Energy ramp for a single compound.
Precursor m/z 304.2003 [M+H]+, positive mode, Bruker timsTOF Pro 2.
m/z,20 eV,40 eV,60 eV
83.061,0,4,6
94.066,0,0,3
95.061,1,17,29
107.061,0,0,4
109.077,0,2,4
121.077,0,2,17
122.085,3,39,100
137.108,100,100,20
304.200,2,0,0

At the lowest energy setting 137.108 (C8H13N2+) is the base peak; at the highest, 122.085 (C7H10N2+) is.
{"fragments": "137.108 C8H13N2+, 122.085 C7H10N2+, 121.077 C7H9N2+", "formula": "C15H24F3N3", "smiles": "FC(F)(F)C1CCC(NCc2c[nH]nc2C(C)(C)C)CC1"}
